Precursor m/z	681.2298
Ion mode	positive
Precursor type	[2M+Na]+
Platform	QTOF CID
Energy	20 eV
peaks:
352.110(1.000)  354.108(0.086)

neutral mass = 329.1198
formula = C17H19N3O2S
